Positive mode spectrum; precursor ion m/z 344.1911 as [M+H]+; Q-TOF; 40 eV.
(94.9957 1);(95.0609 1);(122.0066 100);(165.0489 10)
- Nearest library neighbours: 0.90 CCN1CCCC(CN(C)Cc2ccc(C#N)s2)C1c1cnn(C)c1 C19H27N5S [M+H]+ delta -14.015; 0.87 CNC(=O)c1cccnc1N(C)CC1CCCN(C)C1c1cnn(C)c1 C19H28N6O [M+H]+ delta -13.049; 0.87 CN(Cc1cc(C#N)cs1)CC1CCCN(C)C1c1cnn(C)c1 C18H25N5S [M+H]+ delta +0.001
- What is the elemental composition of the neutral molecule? C18H25N5S
- SMILES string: CN(Cc1ccc(C#N)s1)CC1CCCN(C)C1c1cnn(C)c1
